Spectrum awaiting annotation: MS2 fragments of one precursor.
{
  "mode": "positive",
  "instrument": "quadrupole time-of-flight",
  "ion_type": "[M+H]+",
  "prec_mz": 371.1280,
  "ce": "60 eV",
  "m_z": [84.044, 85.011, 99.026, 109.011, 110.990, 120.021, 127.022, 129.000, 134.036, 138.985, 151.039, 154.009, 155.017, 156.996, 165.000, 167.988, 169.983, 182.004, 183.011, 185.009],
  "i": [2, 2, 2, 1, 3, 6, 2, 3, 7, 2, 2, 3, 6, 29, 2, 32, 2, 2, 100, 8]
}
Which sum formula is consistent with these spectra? C16H22N2O6S. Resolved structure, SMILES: CC(C)NC(=O)CNC(=O)CCS(=O)(=O)c1ccc2c(c1)OCCO2.
